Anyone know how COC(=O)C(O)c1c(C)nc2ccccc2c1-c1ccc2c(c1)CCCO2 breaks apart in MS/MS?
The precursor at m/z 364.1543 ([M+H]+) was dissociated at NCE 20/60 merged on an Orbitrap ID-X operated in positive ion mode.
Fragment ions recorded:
mz = 364.1539 int = 100 annotation = C22H22NO4+
mz = 304.1332 int = 80 annotation = C20H18NO2+
mz = 276.1018 int = 22 annotation = C18H14NO2+
mz = 287.1305 int = 12 annotation = C20H17NO+
mz = 222.0911 int = 8
mz = 259.0989 int = 6 annotation = C18H13NO+
mz = 248.1065 int = 4 annotation = C17H14NO+
mz = 336.1220 int = 3 annotation = C20H18NO4+
mz = 288.1381 int = 3 annotation = C20H18NO+
mz = 286.1225 int = 3 annotation = C20H16NO+
mz = 274.1228 int = 2 annotation = C19H16NO+
